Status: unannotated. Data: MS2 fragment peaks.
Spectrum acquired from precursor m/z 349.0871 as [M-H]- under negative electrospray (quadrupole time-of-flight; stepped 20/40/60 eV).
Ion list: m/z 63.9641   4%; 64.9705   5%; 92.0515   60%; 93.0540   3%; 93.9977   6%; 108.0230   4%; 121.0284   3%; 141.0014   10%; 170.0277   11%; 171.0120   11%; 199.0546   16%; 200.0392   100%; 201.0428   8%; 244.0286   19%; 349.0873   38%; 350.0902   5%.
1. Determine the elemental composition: C16H18N2O5S
2. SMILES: c1c(C(=O)O)ccc(OC)c1S(=O)(=O)N(C)CCc1cccnc1
